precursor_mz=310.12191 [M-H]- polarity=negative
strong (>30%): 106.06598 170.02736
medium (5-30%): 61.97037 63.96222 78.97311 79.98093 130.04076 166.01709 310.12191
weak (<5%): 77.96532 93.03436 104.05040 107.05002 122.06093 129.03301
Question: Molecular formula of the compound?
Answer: C14H21N3O3S
Question: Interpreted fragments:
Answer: 170.02736 C7H8NO2S-; 79.98093 H2NO2S-; 78.97311 HNO2S-; 77.96532 NO2S-; 63.96222 O2S-; 61.97037 NOS-
Question: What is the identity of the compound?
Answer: tolazamide
Question: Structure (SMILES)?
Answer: Cc1ccc(S(=O)(=O)NC(=O)NN2CCCCCC2)cc1
Question: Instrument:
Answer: Orbitrap ID-X, MSn scans merged into one pseudo-MS2
Question: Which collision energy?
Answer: merged NCE 20/30/40/60
